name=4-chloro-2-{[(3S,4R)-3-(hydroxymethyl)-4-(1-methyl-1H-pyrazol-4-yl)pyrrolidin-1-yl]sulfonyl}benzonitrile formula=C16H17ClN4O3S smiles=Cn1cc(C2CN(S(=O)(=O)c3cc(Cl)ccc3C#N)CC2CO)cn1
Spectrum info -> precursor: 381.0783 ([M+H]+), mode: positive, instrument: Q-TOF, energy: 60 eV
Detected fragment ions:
mz = [80.049,94.065,95.060,100.019,109.076,121.076,133.076,135.092,135.995,139.087,164.001]
i = [17,33,100,12,18,45,12,23,47,75,27]
